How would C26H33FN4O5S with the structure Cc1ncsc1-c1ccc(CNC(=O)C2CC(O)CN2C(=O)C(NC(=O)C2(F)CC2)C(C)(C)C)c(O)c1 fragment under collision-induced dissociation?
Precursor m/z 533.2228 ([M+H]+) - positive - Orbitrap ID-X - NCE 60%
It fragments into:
Abundant | 86.060 [C4H8NO+], 204.048 [C11H10NOS+]
Less abundant | 68.049 [C4H6N+], 104.051 [C4H7FNO+], 131.081 [C5H11N2O2+], 172.113 [C9H15FNO+]
Low abundance | 69.070 [C5H9+], 116.051 [C5H7FNO+], 176.053 [C10H10NS+]
